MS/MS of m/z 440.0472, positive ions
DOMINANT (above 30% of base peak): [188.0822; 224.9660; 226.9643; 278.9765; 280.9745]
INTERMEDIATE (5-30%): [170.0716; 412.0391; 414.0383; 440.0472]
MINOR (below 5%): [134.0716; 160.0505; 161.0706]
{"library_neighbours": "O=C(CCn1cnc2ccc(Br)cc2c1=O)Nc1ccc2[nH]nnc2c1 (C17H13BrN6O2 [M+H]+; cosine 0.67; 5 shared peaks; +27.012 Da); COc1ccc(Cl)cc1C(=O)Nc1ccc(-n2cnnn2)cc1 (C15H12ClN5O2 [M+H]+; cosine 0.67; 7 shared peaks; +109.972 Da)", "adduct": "[M+H]+", "formula": "C18H14BrN7O2", "smiles": "O=C(CCn1cnc2ccc(Br)cc2c1=O)Nc1cccc(-n2cnnn2)c1", "instrument": "Bruker timsTOF Pro 2", "collision_energy": "20 eV", "ccs": "188.3"}
